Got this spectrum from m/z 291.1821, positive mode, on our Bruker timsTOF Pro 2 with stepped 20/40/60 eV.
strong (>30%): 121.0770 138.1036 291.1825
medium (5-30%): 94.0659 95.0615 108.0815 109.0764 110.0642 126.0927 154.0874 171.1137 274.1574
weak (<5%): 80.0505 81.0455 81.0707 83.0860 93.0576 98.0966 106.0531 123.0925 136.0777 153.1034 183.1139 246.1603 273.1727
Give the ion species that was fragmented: [M+H]+. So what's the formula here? C15H22N4O2. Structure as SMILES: CCC1CC(C(=O)N2CCCc3n[nH]cc3C2)CC(=O)N1.
